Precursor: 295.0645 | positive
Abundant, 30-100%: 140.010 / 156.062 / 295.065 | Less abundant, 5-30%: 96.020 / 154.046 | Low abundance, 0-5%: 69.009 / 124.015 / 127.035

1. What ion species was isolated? [M+H]+
2. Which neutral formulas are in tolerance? C12H8F2N4O3 (+2.6 ppm), C10H10F4N4S (+3.4 ppm), C8H17Cl2FN2O4 (+7.8 ppm), C10H8ClFN8 (+9.4 ppm); 60 CHNOPSFCl formulas within 10 ppm
3. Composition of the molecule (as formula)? C12H8F2N4O3
4. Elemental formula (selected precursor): C12H9F2N4O3+
5. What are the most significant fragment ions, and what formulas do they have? 156.062 C8H8F2N+; 154.046 C8H6F2N+; 140.010 C4H2N3O3+; 127.035 C7H5F2+
6. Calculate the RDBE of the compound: 10
7. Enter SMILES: O=C(c1n[nH]cc1[N+](=O)[O-])N1CCc2c(F)cc(F)cc21
8. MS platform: Bruker timsTOF Pro 2
9. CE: 20/40/60 eV combined
10. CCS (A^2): 158.7
